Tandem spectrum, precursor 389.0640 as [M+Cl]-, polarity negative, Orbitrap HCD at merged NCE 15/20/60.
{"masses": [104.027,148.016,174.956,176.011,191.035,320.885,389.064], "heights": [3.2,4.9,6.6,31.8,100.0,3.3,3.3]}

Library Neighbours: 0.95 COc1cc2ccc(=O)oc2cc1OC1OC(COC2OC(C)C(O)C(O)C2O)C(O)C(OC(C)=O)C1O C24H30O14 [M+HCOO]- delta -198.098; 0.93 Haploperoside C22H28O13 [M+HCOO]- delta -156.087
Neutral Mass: 354.0951
Formula: C16H18O9
Fragments: 191.035 C10H7O4-; 176.011 C9H4O4-; 148.016 C8H4O3-
Class: Phenylpropanoids and polyketides > Coumarins and derivatives > Coumarin glycosides
Np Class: Shikimates and Phenylpropanoids; Coumarins; Simple coumarins
Smiles: c1c(OC2OC(CO)C(O)C(O)C2O)c(OC)cc2ccc(=O)oc12
Name: Scopolin
